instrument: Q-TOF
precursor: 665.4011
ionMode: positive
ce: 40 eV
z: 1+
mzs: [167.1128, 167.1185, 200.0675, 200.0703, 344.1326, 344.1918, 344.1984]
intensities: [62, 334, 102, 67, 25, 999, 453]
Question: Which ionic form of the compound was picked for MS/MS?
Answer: [2M+Na]+
Question: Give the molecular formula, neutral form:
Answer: C17H27N3O3
Question: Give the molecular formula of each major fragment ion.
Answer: 200.0703 C12H10NO2+, 200.0675 C10H11NNaO2+, 167.1185 C9H15N2O+
Question: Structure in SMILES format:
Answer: COC(CNC(=O)N(C)CCN1CCOCC1)c1ccccc1
